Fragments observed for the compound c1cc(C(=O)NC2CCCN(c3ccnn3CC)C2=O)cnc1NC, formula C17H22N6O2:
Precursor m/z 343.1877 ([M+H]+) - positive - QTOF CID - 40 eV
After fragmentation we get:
dominant at m/z 135.0559 [C7H7N2O+].
intermediate at m/z 80.0500 [C5H6N+], 136.0875 [C7H10N3+], 138.1027 [C7H12N3+], 164.1191 [C9H14N3+].
minor at m/z 96.0560 [C4H6N3+], 107.0610 [C6H7N2+], 166.1342 [C9H16N3+], 182.1292 [C9H16N3O+].
